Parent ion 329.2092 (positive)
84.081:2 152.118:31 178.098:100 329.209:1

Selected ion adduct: [M+H]+. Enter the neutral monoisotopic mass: 328.2012. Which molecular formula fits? C17H24N6O. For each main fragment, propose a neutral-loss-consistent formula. 178.098 C9H12N3O+; 152.118 C8H14N3+. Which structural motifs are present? urea; pyridine; piperidine; pyrazole. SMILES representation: N(C)(C)c1nc(C)ccc1NC(=O)N1CCC(n2cccn2)CC1. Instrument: Bruker timsTOF Pro 2. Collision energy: 20 eV. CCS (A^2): 182.2.
